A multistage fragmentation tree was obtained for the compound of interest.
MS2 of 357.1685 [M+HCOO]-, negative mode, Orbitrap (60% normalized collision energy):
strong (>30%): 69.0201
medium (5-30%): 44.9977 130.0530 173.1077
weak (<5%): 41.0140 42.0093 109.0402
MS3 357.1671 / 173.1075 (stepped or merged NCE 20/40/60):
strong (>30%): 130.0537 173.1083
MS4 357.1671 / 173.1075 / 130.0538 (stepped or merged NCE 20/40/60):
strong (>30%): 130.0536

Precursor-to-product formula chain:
C17H21N6O3-, minus C6H8N4O3 gives C11H13N2-, minus C3H7 gives C8H6N2-
- Empirical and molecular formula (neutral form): C16H20N6O
- Output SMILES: C(CCC(=O)Nc1cccc2c1ccn2C(C)C)n1cnnn1
